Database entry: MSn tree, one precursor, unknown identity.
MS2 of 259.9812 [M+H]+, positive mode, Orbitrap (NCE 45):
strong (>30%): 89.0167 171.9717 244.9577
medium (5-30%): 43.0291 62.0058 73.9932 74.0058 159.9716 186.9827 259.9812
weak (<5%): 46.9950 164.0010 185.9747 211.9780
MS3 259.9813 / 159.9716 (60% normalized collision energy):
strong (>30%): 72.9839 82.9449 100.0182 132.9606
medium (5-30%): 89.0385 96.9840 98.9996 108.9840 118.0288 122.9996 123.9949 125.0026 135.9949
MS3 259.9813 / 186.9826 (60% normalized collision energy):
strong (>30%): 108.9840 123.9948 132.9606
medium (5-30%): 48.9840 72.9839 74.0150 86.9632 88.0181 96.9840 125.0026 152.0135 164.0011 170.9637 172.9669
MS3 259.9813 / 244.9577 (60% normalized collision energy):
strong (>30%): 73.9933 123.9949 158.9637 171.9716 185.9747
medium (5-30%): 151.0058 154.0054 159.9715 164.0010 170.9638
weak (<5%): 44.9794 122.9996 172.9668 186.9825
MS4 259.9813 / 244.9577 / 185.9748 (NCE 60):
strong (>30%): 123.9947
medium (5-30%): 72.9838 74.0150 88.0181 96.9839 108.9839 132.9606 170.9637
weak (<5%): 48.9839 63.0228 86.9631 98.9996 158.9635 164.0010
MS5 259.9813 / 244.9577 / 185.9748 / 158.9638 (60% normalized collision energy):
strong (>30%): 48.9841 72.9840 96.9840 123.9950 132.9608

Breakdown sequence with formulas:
C9H8Cl2N3S+, minus CH3 gives C8H5Cl2N3S+, minus CHNS gives C7H4Cl2N2+, minus CHN gives C6H3Cl2N+
FORMULA	C9H7Cl2N3S
SMILES	CSc1n[nH]c(-c2ccc(Cl)cc2Cl)n1
